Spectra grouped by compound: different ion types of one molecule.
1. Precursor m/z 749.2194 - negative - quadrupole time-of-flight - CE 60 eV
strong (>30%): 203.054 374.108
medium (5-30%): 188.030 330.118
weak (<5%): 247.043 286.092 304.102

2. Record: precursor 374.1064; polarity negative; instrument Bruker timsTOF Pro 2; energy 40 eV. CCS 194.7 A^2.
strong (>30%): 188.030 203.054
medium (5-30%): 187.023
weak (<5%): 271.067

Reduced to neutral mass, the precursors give 375.1133 from 749.2194 as [2M-H]-; 375.1137 from 374.1064 as [M-H]-.
FORMULA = C19H21NO5S
FRAGMENTS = from the [2M-H]- precursor, 374.108 C19H20NO5S-, 330.118 C18H20NO3S-, 286.092 C16H16NO2S-, 203.054 C12H11OS-, 188.030 C11H8OS-
SMILES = COc1ccc(-c2cc(C(=O)N3CC(C)OC(C(=O)O)C3)sc2C)cc1
